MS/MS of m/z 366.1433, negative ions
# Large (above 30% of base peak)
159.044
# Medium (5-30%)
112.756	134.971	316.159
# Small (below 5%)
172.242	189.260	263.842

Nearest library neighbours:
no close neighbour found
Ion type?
[M-H]-
Monoisotopic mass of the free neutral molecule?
367.1508
What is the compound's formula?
C18H20F3N3O2
Which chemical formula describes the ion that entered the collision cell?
C18H19F3N3O2-
What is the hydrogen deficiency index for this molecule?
9
Deduced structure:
n1cccn1CC1CC(O)C(NC(=O)c2ccc(C)c(C(F)(F)F)c2)C1
MS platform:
Bruker timsTOF Pro 2
Collision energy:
60 eV
CCS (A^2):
208.7
